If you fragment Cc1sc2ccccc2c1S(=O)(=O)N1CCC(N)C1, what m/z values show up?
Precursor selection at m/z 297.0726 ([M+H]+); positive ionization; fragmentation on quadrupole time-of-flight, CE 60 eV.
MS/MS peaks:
68.0496:4 C4H6N+ | 68.9796:22 | 70.0657:5 C4H8N+ | 77.0389:16 C6H5+ | 83.0607:3 C4H7N2+ | 85.0759:2 C4H9N2+ | 91.0545:93 | 102.0465:3 | 103.0545:50 | 109.0110:26 | 115.0548:23 | 121.0107:10 | 134.0188:9 C8H6S+ | 135.0265:53 C8H7S+ | 137.0232:3 | 146.0183:2 C9H6S+ | 147.0268:100 C9H7S+ | 149.0224:7 | 163.0216:37
CCS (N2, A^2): 168.6
